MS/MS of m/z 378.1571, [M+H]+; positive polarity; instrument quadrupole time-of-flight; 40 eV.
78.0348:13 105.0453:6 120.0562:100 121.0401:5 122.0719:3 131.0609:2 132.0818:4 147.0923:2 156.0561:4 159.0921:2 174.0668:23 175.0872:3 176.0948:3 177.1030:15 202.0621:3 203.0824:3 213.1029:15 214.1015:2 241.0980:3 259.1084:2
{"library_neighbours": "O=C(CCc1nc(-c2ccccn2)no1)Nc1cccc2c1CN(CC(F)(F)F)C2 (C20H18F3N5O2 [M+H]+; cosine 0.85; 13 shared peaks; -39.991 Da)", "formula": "C20H19N5O3", "precursor_ion": "C20H20N5O3+", "fragments": "213.1029 C13H13N2O+, 177.1030 C10H13N2O+, 174.0668 C9H8N3O+, 120.0562 C6H6N3+, 78.0348 C5H4N+", "smiles": "O=C(CCc1nc(-c2ccccn2)no1)Nc1ccc2c(c1)CCCC(=O)N2", "name": "N-(2-oxo-2,3,4,5-tetrahydro-1H-1-benzazepin-7-yl)-3-[3-(pyridin-2-yl)-1,2,4-oxadiazol-5-yl]propanamide"}
